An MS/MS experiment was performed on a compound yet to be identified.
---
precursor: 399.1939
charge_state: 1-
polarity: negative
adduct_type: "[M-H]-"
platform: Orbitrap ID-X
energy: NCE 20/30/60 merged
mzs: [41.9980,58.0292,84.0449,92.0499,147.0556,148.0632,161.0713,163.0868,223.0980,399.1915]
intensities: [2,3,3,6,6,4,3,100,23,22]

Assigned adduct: [M-H]-. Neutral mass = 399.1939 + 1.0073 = 400.2012 Da.
5 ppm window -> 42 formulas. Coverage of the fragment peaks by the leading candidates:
C23H24N6O 0.0 ppm, 100%
C15H25F5N6O +0.4 ppm, 97%
C15H28N8O3S +1.7 ppm, 100%
C13H33N6O4PS -2.5 ppm, 97%
C20H25FN6O2 -2.8 ppm, 100%
Fragment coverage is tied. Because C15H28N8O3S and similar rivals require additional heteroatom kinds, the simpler C23H24N6O is chosen (0.0 ppm; RDBE 15).
Annotated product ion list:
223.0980 C13H11N4-, loss of C10H12N2O
92.0499 C6H6N-, loss of C17H17N5O
84.0449 C4H6NO-, loss of C19H17N5
Cleaved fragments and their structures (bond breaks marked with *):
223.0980 *Nc1c(-c2ccc(C)cc2)nc2cnccn12
92.0499 *C(*)c1ccccn1
84.0449 *CC(=O)NC(*)C
The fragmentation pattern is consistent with Cc1ccc(-c2nc3cnccn3c2NCCC(=O)NC(C)c2ccccn2)cc1, formula C23H24N6O.
